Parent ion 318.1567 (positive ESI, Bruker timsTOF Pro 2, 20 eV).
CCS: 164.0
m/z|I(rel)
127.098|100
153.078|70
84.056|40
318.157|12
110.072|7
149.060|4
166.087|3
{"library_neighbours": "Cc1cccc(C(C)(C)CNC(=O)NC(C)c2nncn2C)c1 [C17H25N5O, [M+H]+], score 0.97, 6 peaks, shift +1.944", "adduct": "[M+H]+", "neutral_mass": "317.1488", "formula": "C15H19N5O3", "fragments": "153.078 C6H9N4O+, 127.098 C5H11N4+, 84.056 C3H6N3+", "smiles": "CC(NC(=O)NCCc1ccc2c(c1)OCO2)c1nncn1C", "name": "3-[2-(1,3-dioxaindan-5-yl)ethyl]-1-[1-(4-methyl-4H-1,2,4-triazol-3-yl)ethyl]urea"}
